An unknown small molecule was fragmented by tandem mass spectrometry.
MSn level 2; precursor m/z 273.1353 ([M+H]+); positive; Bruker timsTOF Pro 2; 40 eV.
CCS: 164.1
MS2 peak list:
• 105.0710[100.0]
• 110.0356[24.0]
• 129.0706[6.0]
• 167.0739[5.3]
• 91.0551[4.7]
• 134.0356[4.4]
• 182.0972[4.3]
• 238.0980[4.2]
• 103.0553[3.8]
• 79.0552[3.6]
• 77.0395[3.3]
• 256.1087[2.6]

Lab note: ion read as [M+H]+, so M = 273.1353 - 1.0073 = 272.1280 Da.
Candidates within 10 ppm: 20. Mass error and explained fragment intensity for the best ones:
C11H17FN4O3 -1.6 ppm, 91%
C14H16N4O2 +2.6 ppm, 97%
C12H21N2O3P -3.5 ppm, 96%
C11H20N4O2S -9.8 ppm, 90%
Equal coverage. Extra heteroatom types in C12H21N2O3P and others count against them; C14H16N4O2 stands (+2.6 ppm, RDBE 9).
Assigned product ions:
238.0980 C14H12N3O+, loss of H5NO
134.0356 C6H4N3O+, loss of C8H13NO
129.0706 C10H9+, loss of C4H8N4O2
110.0356 C4H4N3O+, loss of C10H13NO
105.0710 C8H9+, loss of C6H8N4O2
103.0553 C8H7+, loss of C6H10N4O2
91.0551 C7H7+, loss of C7H10N4O2; benzyl/tropylium
Fragment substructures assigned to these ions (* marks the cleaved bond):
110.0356 *c1cc(C(N)=O)n[nH]1
105.0710 *C(C)c1ccccc1
103.0553 *C(C)c1ccccc1
91.0551 *C(*)c1ccccc1
Annotated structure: 5-(3-phenylbutanamido)-1H-pyrazole-3-carboxamide (C14H16N4O2), CC(CC(=O)Nc1cc(C(N)=O)n[nH]1)c1ccccc1
